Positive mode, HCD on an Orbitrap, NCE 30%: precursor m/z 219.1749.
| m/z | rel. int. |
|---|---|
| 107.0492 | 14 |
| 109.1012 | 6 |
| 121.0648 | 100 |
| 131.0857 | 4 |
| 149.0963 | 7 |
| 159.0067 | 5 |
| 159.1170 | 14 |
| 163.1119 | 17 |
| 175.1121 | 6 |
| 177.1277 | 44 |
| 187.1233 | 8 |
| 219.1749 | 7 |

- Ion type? [M+H]+
- From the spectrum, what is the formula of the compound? C15H22O
- Name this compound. Aristolone
- Output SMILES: CC1CCCC2=CC(=O)C3C(C3(C)C)C21C
